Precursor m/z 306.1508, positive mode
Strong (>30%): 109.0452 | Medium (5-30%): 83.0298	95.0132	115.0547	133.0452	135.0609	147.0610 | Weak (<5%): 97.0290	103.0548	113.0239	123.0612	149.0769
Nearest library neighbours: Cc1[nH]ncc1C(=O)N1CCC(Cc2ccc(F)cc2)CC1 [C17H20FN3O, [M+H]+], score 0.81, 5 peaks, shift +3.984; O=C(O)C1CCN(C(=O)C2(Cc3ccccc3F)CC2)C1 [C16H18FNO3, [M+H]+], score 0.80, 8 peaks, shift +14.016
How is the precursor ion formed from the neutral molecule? [M+H]+
Candidate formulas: C17H20FNO3 (+2.6 ppm), C14H25Cl2N3 (+3.2 ppm), C9H19N7O5 (-4.1 ppm); 26 CHNOPSFCl formulas within 10 ppm
Based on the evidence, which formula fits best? C17H20FNO3
Structure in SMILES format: O=C(O)C1(C(=O)N2CCC(Cc3cccc(F)c3)CC2)CC1
Instrument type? Bruker timsTOF Pro 2
Collision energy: 60 eV
CCS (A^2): 175.8
